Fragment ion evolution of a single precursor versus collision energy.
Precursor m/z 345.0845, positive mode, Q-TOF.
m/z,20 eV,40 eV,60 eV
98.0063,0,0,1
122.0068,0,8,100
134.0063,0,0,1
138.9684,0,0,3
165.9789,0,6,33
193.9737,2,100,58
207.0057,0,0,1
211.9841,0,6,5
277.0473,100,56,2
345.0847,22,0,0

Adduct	[M+H]+
Fragments	277.0473 C13H13N2OS2+, 193.9737 C8H4NOS2+, 165.9789 C7H4NS2+
Formula	C16H16N4OS2
Smiles	O=C(c1csc(-c2cccs2)n1)N1CCCC1Cn1cccn1
